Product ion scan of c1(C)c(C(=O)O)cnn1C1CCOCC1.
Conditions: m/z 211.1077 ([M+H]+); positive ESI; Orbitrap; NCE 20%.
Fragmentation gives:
43.0177; 13
57.0696; 20
67.0539; 39
85.0644; 35
109.0394; 8
127.0499; 45
139.0500; 22
211.1078; 100
